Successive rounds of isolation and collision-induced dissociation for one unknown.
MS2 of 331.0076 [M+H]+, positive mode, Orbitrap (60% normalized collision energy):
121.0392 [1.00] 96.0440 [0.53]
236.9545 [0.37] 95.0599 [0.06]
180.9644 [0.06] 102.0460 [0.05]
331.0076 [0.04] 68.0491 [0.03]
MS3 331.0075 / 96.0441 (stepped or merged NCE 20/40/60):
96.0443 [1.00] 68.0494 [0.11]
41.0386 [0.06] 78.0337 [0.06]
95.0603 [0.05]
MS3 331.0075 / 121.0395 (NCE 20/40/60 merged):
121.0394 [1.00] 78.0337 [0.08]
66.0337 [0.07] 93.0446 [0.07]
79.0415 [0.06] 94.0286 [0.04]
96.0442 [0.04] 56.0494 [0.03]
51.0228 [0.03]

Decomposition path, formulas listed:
C15H12BrN2O2+, minus C9H7BrO gives C6H5N2O+
Formula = C15H11BrN2O2
Smiles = Cc1c(C(=O)Nc2cccnc2)oc2ccc(Br)cc12
Name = 5-bromo-3-methyl-N-(3-pyridinyl)-1-benzofuran-2-carboxamide
